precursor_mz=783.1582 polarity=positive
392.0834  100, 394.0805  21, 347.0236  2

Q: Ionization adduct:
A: [2M+H]+
Q: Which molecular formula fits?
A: C18H18ClN3O3S
Q: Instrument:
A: Bruker timsTOF Pro 2
Q: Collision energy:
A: 20 eV
Q: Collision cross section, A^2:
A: 256.0
